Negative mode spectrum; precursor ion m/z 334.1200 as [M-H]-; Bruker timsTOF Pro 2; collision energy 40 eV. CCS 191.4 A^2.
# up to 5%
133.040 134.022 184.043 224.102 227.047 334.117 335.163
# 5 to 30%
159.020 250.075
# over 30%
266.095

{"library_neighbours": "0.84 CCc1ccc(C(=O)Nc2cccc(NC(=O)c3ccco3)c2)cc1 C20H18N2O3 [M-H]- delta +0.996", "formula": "C19H17N3O3", "fragments": "266.095 C15H12N3O2-; 250.075 C15H10N2O2-; 227.047 C12H7N2O3-; 159.020 C8H3N2O2-; 133.040 C7H5N2O-", "smiles": "NCc1cccc(C(=O)Nc2ccc(NC(=O)c3ccco3)cc2)c1", "name": "N-{4-[3-(aminomethyl)benzamido]phenyl}furan-2-carboxamide"}
